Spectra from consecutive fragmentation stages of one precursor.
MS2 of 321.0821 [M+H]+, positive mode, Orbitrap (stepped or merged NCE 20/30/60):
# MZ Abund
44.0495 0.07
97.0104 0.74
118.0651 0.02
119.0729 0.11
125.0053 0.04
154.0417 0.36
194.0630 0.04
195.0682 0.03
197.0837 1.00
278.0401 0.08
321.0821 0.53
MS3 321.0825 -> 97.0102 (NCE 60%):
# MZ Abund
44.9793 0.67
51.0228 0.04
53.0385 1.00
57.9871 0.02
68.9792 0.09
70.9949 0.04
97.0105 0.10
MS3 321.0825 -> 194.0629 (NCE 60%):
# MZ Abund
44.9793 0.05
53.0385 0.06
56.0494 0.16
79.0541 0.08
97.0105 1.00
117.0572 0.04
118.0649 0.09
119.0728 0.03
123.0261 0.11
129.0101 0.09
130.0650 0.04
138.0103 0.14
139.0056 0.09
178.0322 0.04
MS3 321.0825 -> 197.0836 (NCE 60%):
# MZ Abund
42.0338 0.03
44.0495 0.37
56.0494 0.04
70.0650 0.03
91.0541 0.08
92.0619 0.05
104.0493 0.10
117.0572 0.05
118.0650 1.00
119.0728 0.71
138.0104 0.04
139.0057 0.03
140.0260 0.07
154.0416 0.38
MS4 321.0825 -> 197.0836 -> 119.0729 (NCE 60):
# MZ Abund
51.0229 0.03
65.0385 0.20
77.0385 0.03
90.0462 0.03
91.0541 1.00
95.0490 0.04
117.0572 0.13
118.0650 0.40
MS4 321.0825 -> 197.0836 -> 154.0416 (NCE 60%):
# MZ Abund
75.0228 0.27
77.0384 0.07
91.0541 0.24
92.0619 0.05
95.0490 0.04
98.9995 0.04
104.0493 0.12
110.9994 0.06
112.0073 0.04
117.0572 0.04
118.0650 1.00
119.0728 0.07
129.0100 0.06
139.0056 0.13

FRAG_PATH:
C16H18ClN2OS+ -(C11H13ClN2O)-> C5H5S+
C16H18ClN2OS+ -(C6H6ClN)-> C10H12NOS+
C16H18ClN2OS+ -(C6H4OS)-> C10H14ClN2+ -(C2H5ClN)-> C8H9N+
C16H18ClN2OS+ -(C6H4OS)-> C10H14ClN2+ -(C2H5N)-> C8H9ClN+
FORMULA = C16H17ClN2OS
SMILES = O=C(Cc1cccs1)N1CCN(c2cccc(Cl)c2)CC1
